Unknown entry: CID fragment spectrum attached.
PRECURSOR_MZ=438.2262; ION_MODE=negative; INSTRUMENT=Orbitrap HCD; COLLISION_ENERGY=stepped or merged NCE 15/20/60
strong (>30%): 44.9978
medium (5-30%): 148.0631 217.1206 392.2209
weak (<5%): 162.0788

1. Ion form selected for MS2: [M+HCOO]-
2. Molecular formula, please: C21H27N7O
3. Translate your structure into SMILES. Cc1cc(C)cc(C(C)NC(=O)N2CCN(c3ncnc4c3cnn4C)CC2)c1
4. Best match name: N-[1-(3,5-dimethylphenyl)ethyl]-4-{1-methyl-1H-pyrazolo[3,4-d]pyrimidin-4-yl}piperazine-1-carboxamide
